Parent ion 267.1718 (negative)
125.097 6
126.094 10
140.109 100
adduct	[M-H]-
formula	C14H24N2O3
fragments	140.109 C8H14NO-, 126.094 C7H12NO-, 125.097 C8H13O-
smiles	O=C(O)CCN1CCN(C(=O)C2CCCCC2)CC1
instrument	Bruker timsTOF Pro 2
collision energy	60 eV
ccs	178.9
